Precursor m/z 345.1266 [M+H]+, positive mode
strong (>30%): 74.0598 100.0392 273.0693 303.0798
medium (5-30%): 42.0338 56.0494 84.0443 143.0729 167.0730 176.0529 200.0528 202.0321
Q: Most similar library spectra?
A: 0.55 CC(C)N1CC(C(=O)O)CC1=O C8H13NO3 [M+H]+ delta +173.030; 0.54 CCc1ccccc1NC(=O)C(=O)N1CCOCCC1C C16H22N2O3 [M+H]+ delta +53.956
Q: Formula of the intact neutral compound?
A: C18H20N2O3S
Q: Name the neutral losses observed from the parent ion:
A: C3H6 (propene) to 303.0798
Q: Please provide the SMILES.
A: C1(=O)C(COC(C)C)N(C)C(=O)N1c1cccc(-c2cccs2)c1
Q: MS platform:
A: Orbitrap ID-X, MSn scans merged into one pseudo-MS2
Q: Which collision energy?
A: merged NCE 20/30/40/60
